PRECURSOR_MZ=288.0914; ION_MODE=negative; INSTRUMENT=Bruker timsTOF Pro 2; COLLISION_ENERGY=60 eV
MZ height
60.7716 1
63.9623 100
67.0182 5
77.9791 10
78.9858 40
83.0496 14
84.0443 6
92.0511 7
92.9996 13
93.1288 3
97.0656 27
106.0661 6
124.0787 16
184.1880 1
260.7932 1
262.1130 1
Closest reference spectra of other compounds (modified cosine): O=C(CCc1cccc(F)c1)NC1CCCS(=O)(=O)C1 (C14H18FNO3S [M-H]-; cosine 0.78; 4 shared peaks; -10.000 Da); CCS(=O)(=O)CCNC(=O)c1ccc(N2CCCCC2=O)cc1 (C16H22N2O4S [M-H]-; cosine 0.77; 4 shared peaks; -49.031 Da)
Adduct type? [M-H]-
Monoisotopic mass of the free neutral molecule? 289.0984
Formulas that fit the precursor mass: C12H19NO5S (+1.0 ppm), C7H20ClN5O3S (+3.9 ppm), C13H21ClNO2P (-4.0 ppm), C10H18F3NO3S (+9.4 ppm); 38 CHNOPSFCl formulas within 10 ppm
Top-ranked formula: C12H19NO5S
Annotated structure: CC(CS(C)(=O)=O)N(C(=O)C1CC1C(=O)O)C1CC1
